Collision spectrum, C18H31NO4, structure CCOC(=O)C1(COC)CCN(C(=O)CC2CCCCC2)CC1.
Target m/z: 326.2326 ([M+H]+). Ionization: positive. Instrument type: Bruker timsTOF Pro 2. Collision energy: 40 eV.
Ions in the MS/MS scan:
medium (5-30%) at m/z 124.0763 [C7H10NO+].
large (above 30% of base peak) at m/z 156.1025 [C8H14NO2+],96.0814 [C6H10N+],170.1182 [C9H16NO2+],142.0869 [C7H12NO2+],128.1077 [C7H14NO+],202.1444 [C10H20NO3+],97.1018 [C7H13+].
